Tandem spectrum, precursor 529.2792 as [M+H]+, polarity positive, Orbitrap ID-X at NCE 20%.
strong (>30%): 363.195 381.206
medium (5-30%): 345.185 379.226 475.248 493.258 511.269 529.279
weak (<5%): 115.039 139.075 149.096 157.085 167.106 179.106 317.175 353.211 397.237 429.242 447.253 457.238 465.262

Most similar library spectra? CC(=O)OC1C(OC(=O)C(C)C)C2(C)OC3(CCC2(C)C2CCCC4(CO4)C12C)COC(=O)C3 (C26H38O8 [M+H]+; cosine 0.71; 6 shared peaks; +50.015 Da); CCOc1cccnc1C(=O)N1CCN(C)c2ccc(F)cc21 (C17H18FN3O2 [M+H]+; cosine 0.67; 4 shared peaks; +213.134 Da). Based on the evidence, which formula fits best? C30H40O8. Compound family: Steroids and steroid derivatives. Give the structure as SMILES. C12=C(C(=O)C(O)C3(C)C(C(C)CC(=O)CC(C)C(=O)O)CC(=O)C13C)C1(C)CCC(=O)C(C)(C)C1CC2=O. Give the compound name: Deacetyl ganoderic acid F.
